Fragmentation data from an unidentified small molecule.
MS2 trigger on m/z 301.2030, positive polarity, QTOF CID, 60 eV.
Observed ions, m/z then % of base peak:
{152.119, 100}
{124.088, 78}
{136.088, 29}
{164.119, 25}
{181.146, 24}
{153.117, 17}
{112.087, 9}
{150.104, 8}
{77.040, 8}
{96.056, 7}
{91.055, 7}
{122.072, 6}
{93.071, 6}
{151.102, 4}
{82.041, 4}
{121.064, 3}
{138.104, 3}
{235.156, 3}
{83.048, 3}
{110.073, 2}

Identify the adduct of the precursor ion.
[M+H]+
Provide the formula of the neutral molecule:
C17H24N4O
Functional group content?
amide; piperidine
Which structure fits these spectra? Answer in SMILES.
CCn1cnnc1C1CCCN(C(=O)C2CC3C=CC2C3)C1
